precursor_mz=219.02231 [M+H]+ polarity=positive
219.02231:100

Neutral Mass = 218.0150
Candidate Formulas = C10H6N2O2S (+0.2 ppm), C10H3F5 (-2.1 ppm), C5H9F2O5P (-2.4 ppm), C7H10ClF3S (+3.0 ppm), C5H9F3N2S2 (-4.1 ppm); 10 CHNOPSFCl formulas within 5 ppm
Formula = C10H6N2O2S
Precursor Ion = C10H7N2O2S+
Instrument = Orbitrap ID-X
Collision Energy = NCE 15%
